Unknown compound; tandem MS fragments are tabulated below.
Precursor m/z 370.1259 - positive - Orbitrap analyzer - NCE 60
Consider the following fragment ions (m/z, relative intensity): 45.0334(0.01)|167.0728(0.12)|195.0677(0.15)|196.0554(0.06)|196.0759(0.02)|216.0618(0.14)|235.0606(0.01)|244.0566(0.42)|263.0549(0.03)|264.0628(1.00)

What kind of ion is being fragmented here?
[M+H]+
Formula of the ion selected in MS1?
C18H19F3NO4+
Fragment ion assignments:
264.0628 C14H9F3NO+, 244.0566 C14H8F2NO+, 216.0618 C13H8F2N+, 196.0554 C13H7FN+, 195.0677 C13H9NO+, 167.0728 C12H9N+
m/z 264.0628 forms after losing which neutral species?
C4H10O3
Molecular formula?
C18H18F3NO4
Index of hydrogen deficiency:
9
Structural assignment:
O=C(OCCOCCO)c1ccccc1Nc1cccc(C(F)(F)F)c1
What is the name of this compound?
Etofenamate
